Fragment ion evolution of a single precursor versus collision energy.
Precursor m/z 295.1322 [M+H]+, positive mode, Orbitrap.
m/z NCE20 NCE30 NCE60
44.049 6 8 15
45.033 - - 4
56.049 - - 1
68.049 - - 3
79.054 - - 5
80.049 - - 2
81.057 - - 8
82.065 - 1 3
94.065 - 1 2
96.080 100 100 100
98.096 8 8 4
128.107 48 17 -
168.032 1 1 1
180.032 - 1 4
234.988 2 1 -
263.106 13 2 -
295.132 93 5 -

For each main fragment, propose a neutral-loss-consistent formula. 263.106 C13H16ClN4+, 128.107 C7H14NO+, 96.080 C6H10N+, 44.049 C2H6N+. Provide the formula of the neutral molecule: C14H19ClN4O. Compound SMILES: COCC1(CNc2nc(C)c(C#N)cc2Cl)CCCN1.
